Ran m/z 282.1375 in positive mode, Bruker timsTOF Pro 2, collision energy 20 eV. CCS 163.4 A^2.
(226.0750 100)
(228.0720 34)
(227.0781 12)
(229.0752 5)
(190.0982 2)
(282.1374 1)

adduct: [M+H]+
formula: C14H20ClN3O
precursor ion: C14H21ClN3O+
rdbe: 6
name: 2-tert-butyl-4-chloro-5-(4-methylidenepiperidin-1-yl)-2,3-dihydropyridazin-3-one
smiles: C=C1CCN(c2cnn(C(C)(C)C)c(=O)c2Cl)CC1
